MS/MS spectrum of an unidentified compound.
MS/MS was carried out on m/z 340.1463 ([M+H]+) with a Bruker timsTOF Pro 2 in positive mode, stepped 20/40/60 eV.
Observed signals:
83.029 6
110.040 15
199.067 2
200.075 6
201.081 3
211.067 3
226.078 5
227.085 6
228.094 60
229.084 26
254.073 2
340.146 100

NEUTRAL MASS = 339.1383
PRECURSOR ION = C19H19FN3O2+
FORMULA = C19H18FN3O2
RDBE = 12
GROUPS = amide, benzene ring, imidazole, aryl fluoride
SMILES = C1COCCC1C(=O)Nc1ccc(-c2nc3cc(F)ccc3[nH]2)cc1
